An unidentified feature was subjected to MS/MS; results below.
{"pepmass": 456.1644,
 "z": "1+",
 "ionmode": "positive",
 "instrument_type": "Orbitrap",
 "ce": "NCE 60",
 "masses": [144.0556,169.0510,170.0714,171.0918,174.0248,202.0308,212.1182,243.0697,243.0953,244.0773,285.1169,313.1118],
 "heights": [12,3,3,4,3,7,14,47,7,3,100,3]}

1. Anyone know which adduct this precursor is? [M+H]+
2. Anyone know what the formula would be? C21H25N7OS2
3. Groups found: amide, thioether, benzene ring, indole
4. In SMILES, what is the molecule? CCCc1nnc(NC(=O)C(CC)Sc2nnc3c4ccccc4n(CCC)c3n2)s1
